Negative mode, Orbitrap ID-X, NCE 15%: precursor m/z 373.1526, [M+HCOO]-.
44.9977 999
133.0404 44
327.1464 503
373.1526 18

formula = C17H20N4O3
smiles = Cc1noc(C)c1CCC(=O)NCCn1cc(-c2ccco2)cn1
